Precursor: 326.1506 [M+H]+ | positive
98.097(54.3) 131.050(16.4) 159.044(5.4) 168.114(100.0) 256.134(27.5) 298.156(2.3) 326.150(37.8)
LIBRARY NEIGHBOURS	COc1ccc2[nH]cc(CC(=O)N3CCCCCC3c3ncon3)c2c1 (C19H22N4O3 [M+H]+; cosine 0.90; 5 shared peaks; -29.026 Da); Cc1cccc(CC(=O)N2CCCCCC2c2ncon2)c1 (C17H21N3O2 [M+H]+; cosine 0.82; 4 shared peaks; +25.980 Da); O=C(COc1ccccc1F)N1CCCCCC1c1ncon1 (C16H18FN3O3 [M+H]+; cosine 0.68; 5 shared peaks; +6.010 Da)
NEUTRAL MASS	325.1426
CANDIDATE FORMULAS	C10H21ClFN7O2 (+1.2 ppm), C18H19N3O3 (+2.1 ppm), C12H20N7O2P (+5.3 ppm); 38 CHNOPSFCl formulas within 10 ppm
FORMULA	C18H19N3O3
NAME	2-(1-benzofuran-3-yl)-1-[2-(1,2,4-oxadiazol-3-yl)azepan-1-yl]ethan-1-one
SMILES	O=C(Cc1coc2ccccc12)N1CCCCCC1c1ncon1
INSTRUMENT	Bruker timsTOF Pro 2
COLLISION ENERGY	20 eV
CCS	174.7
